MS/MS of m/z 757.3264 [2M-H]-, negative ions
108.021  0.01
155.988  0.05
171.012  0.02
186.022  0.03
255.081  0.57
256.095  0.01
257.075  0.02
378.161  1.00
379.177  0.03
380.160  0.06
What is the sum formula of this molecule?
C17H25N5O3S
Canonical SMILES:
COc1ccc(S(=O)(=O)N2CCN(Cc3n[nH]c(C(C)C)n3)CC2)cc1
Instrument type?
Bruker timsTOF Pro 2
CE:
60 eV
CCS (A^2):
256.4
